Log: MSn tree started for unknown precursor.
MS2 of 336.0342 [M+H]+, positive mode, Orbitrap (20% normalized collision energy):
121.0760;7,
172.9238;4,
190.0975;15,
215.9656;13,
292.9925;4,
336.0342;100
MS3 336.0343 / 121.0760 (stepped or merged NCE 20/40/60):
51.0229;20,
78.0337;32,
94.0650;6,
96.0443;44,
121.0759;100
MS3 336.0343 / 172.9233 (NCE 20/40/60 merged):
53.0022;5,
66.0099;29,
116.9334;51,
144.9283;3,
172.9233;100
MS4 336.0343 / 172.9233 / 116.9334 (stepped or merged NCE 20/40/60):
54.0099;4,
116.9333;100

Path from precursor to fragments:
C14H15BrN3O2+, minus C7H6BrNO2 gives C7H9N2+
C14H15BrN3O2+, minus C9H13N3 gives C5H2BrO2+, minus C2O2 gives C3H2Br+
State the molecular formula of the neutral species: C14H14BrN3O2. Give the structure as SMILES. O=C(c1ccc(Br)o1)N1CCN(c2ccccn2)CC1.
